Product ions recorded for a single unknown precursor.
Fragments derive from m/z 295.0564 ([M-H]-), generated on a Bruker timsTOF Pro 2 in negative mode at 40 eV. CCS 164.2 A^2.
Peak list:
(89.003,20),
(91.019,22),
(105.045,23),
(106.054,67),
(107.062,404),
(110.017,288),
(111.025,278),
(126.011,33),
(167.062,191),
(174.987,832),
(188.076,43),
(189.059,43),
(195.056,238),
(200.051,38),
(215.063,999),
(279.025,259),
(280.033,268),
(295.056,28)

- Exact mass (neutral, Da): 296.0631
- State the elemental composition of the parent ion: C13H12FN2O3S-
- Which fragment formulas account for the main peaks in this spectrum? 280.033 C12H9FN2O3S-; 174.987 C6H4FO3S-; 111.025 C6H4FO-; 110.017 C6H3FO-; 107.062 C6H7N2-
- Fragment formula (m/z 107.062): C6H7N2-
- What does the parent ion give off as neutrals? CH3 (a methyl radical) to 280.033
- Give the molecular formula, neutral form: C13H13FN2O3S
- Double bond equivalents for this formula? 8
- Which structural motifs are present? methoxy, aniline nitrogen, sulfonamide, benzene ring, pyridine, aryl fluoride
- Candidate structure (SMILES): COc1cc(S(=O)(=O)Nc2ccc(C)nc2)ccc1F
